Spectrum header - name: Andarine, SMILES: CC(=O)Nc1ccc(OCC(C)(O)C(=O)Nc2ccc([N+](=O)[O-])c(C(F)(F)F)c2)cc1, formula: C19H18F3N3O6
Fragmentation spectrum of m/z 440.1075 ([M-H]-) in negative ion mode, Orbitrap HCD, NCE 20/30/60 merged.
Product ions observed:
- LARGE (> 30 %): 107.038 [C6H5NO-] / 150.056 [C8H8NO2-] / 205.023 [C7H4F3N2O2-] / 261.049 / 440.106 [C19H17F3N3O6-]
- MEDIUM (5–30 %): 175.025 / 190.012 [C7H3F3NO2-] / 289.043
- SMALL (≤ 5 %): 45.993 [NO2-] / 57.034 [C3H5O-] / 108.046 [C6H6NO-] / 188.033 [C8H5F3NO-] / 204.027
